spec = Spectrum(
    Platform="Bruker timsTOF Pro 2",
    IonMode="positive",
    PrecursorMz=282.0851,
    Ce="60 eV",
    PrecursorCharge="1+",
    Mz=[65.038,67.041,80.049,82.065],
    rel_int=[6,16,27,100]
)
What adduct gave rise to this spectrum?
[M+H]+
Calc. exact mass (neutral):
281.0776
Formula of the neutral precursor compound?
C13H10F3N3O
Key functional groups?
secondary amine; benzene ring; piperidine; pyrrolidine; aryl fluoride
Structure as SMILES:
Fc1cc(-c2noc(C3NCC4CC43)n2)cc(F)c1F
